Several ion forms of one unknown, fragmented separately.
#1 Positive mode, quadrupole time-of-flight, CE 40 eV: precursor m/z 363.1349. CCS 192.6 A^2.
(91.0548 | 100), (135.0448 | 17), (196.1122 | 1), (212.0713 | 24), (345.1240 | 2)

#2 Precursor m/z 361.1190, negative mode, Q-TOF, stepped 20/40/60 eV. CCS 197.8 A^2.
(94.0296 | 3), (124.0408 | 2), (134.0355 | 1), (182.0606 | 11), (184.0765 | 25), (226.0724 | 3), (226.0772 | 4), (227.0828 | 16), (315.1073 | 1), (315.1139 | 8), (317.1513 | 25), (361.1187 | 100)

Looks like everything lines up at 362.1276 from 363.1349 as [M+H]+, 362.1263 from 361.1190 as [M-H]- neutral.
1. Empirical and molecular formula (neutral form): C21H18N2O4
2. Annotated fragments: from the [M-H]- precursor, 315.1139 C20H15N2O2-; 227.0828 C13H11N2O2-; 184.0765 C12H10NO-; 182.0606 C12H8NO-; 94.0296 C5H4NO-
3. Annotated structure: O=C(O)c1cccc(CNC(=O)c2cccn(Cc3ccccc3)c2=O)c1
